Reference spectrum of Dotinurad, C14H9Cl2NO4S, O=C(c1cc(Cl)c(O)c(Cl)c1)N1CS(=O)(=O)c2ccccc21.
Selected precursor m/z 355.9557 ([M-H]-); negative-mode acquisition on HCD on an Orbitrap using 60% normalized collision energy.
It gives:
63.995  3 | 91.990  2 | 92.050  33 (C6H6N-) | 113.987  8 |
120.045  4 (C7H6NO-) | 131.953  7 | 141.982  4 | 147.948  2 |
159.948  100 | 168.012  14 (C7H6NO2S-) | 175.943  13 | 204.995  2
